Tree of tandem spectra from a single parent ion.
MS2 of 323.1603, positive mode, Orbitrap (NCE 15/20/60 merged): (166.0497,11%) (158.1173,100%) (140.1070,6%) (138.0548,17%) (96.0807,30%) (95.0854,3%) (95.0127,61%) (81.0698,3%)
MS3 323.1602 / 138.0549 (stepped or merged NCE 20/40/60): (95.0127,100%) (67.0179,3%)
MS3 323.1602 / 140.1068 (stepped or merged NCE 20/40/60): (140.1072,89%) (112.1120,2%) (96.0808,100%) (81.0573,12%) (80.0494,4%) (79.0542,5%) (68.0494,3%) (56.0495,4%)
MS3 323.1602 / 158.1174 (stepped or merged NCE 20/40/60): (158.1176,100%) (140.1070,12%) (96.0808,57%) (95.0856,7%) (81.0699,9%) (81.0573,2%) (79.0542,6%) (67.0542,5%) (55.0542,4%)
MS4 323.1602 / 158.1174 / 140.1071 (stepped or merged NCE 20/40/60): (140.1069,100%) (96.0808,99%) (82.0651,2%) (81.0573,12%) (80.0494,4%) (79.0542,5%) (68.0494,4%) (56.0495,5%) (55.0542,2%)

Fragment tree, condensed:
C16H23N2O5+, minus C9H15NO3 gives C7H8NO2+
C16H23N2O5+, minus C8H9NO4 gives C8H14NO+
C16H23N2O5+, minus C8H7NO3 gives C8H16NO2+, minus H2O gives C8H14NO+
{"adduct": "[M+H]+", "formula": "C16H22N2O5", "smiles": "O=C(O)CCC1CCCN(C(=O)C(C)NC(=O)c2ccco2)C1"}
